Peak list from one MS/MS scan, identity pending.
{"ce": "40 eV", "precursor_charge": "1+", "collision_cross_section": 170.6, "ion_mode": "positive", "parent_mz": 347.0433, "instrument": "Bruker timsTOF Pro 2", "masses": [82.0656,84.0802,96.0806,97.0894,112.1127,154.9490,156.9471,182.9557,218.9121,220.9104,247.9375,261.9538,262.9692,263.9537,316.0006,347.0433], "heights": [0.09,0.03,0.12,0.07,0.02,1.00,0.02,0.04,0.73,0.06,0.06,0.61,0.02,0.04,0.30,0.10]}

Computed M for [M+H]+: 347.0433 - 1.0073 = 346.0360
Allowing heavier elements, C13H19BrN2O2S fits at +2.8 ppm (RDBE 5).
Interpreting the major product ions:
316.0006 C12H15BrNO2S+, loss of methylamine (CH5N)
261.9538 C8H9BrNO2S+, loss of C5H11N
247.9375 C7H7BrNO2S+, loss of C6H13N
218.9121 C6H4BrO2S+, loss of C7H16N2
154.9490 C6H4Br+, loss of C7H16N2O2S
97.0894 C6H11N+, loss of C7H9BrNO2S
96.0806 C6H10N+, loss of C7H10BrNO2S
84.0802 C5H10N+, loss of C8H10BrNO2S; tetrahydropyridinium (piperidine type)
82.0656 C5H8N+, loss of C8H12BrNO2S
We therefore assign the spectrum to CNCC1CCCN(S(=O)(=O)c2cccc(Br)c2)C1, a compound of formula C13H19BrN2O2S.
Positional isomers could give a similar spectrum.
